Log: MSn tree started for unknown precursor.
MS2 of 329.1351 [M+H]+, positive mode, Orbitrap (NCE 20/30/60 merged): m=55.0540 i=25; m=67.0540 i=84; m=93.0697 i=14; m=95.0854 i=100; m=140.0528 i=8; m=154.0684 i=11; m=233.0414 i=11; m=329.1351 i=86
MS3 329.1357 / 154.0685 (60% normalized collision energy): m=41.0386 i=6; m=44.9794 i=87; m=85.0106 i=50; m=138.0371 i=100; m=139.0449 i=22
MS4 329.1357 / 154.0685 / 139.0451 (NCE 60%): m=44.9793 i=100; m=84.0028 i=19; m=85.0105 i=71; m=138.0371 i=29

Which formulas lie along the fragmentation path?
C15H25N2O2S2+, minus C7H13NO2S gives C8H12NS+, minus CH3 gives C7H9NS+
What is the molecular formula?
C15H24N2O2S2
Candidate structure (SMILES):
CC(C)c1nc(CCNS(=O)(=O)CC2CC3(CC3)C2)cs1
